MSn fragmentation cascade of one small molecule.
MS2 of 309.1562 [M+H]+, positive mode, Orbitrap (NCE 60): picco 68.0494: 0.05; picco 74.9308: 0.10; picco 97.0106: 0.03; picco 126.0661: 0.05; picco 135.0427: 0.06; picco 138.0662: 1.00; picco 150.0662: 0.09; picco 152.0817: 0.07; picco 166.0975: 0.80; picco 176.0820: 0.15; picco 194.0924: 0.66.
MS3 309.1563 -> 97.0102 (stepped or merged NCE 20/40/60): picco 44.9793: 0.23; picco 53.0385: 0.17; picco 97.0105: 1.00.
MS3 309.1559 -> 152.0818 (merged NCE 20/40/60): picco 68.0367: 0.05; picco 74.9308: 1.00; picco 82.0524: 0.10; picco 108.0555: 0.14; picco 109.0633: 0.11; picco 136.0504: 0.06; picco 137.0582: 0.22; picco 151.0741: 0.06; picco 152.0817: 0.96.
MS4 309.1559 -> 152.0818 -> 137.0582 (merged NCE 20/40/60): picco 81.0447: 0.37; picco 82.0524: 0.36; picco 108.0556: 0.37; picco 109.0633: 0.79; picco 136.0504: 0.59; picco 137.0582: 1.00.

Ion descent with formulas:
C14H21N4O4+ -(C7H11NO3)-> C7H10N3O+ -(CH3)-> C6H7N3O+
Molecular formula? C14H20N4O4
Annotated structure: COc1cnc(N2CCOC(C(=O)N3CCOCC3)C2)nc1
